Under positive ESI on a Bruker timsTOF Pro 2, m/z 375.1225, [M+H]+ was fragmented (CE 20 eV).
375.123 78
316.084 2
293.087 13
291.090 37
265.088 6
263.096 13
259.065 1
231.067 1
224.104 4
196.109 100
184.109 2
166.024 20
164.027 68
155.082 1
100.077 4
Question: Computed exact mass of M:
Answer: 374.1146
Question: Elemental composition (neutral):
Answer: C18H19ClN4O3
Question: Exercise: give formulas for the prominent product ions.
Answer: 291.090 C15H16ClN2O2+; 263.096 C14H16ClN2O+; 164.027 C9H7ClN+; 100.077 C5H10NO+
Question: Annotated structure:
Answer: COC1CC(c2nnc(C)o2)N(C(=O)Cn2ccc3ccc(Cl)cc32)C1
Question: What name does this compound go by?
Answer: 2-(6-chloro-1H-indol-1-yl)-1-[(2R,4S)-4-methoxy-2-(5-methyl-1,3,4-oxadiazol-2-yl)pyrrolidin-1-yl]ethan-1-one
